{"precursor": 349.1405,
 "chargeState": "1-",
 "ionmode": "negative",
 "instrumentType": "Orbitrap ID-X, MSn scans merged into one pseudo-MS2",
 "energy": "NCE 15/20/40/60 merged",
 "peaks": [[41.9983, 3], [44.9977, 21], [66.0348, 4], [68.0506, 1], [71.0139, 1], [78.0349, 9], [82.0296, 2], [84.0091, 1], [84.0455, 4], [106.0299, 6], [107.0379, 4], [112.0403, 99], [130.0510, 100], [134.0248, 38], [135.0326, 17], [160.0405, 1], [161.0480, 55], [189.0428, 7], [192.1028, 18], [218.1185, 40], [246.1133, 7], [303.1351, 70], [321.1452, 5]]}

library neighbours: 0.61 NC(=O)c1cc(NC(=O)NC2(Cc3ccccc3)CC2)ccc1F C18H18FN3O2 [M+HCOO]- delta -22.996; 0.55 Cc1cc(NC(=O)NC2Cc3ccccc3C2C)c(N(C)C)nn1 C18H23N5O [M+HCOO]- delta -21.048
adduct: [M+HCOO]-
neutral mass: 304.1423
formula: C16H20N2O4
neutral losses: CH2O2 (formic acid from the adduct) to 303.1351
smiles: CCCCOc1ccc(NC(=O)N2CC3CC2C(=O)O3)cc1
